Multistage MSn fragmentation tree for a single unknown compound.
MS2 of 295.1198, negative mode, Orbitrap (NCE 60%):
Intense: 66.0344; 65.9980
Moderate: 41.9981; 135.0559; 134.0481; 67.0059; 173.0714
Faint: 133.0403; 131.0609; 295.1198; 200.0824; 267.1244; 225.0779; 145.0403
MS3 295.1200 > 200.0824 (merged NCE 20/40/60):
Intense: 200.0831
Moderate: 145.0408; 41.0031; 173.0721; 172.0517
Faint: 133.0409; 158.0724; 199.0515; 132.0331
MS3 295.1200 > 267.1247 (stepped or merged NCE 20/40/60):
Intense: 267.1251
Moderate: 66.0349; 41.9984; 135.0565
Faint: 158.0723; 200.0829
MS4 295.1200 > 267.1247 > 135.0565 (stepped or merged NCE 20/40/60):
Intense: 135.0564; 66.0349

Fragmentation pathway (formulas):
C16H15N4O2- -(C5H5NO)-> C11H10N3O-
C16H15N4O2- -(CO)-> C15H15N4O- -(C8H8N2)-> C7H7N2O-
Adduct: [M-H]-
Formula: C16H16N4O2
Smiles: O=C(c1cc(=O)[nH]c(C2CC2)n1)N1CCCc2ncccc21
